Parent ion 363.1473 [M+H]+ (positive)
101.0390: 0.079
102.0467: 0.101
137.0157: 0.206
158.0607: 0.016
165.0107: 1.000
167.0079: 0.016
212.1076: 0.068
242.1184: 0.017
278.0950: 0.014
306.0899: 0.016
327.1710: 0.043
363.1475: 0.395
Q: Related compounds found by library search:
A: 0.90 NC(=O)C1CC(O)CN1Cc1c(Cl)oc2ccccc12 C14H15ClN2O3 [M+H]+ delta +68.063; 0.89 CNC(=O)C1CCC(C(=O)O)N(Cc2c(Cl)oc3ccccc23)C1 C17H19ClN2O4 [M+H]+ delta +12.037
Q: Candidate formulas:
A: C19H23ClN2O3 (+0.8 ppm), C11H27ClN4O5S (+2.6 ppm), C14H25F3O5S (+7.0 ppm), C14H19N8O2P (+8.7 ppm), C11H24F2N4O5S (-9.7 ppm); 95 CHNOPSFCl formulas within 10 ppm
Q: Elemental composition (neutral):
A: C19H23ClN2O3
Q: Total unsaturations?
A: 9
Q: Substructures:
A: amide; alcohol; tertiary amine; benzene ring; piperidine; furan; aryl chloride
Q: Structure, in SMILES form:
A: O=C(NC1CC1)C(O)C1CCN(Cc2c(Cl)oc3ccccc23)CC1
Q: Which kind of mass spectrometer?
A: Bruker timsTOF Pro 2
Q: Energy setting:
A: 20/40/60 eV combined
Q: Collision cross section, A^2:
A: 181.1
